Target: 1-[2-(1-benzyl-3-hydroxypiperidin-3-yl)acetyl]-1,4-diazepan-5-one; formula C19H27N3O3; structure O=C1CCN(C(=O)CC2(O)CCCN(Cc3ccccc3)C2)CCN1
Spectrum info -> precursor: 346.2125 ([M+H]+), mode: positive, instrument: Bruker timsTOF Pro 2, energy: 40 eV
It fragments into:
strong (>30%): 91.054 186.129 96.081
medium (5-30%): 328.202 214.123 221.129 123.068 120.081
weak (<5%): 188.141 236.140 190.123 94.065
CCS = 177.7
